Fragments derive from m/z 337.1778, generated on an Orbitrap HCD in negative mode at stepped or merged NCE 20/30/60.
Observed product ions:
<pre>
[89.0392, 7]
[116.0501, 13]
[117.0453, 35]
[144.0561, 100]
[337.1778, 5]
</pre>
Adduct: [M-H]-
Formula: C18H22N6O
Fragments: 144.0561 C8H6N3-, 117.0453 C7H5N2-
Groups: amide; benzene ring; pyrazole
Smiles: CC(C)c1cc(C(=O)NCCn2cc(-c3ccccc3)nn2)n(C)n1
